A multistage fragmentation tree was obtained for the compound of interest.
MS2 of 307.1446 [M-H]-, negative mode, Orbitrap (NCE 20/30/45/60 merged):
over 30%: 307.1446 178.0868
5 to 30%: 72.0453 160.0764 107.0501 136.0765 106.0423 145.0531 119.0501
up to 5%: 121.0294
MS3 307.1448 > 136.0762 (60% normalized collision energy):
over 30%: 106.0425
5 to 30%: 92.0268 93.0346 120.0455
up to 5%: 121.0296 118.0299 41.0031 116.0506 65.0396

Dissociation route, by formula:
C19H19N2O2- -(C11H9NO)-> C8H10NO-
Formula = C19H20N2O2
Smiles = CN(Cc1cccc(O)c1)C(=O)CCc1c[nH]c2ccccc12
